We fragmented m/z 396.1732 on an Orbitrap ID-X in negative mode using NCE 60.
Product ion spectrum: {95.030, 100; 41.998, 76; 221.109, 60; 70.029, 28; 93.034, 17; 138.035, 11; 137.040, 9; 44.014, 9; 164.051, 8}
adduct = [M-H]-
neutral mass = 397.1802
formula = C22H24FN3O3
precursor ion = C22H23FN3O3-
fragments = 164.051 C9H7FNO-; 138.035 C10H4N-; 95.030 C6H4F-; 70.029 C3H4NO-; 44.014 CH2NO-; 41.998 CNO-
smiles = O=C(NC1CCN(C(=O)C2NCCOc3ccccc32)CC1)c1ccc(F)cc1
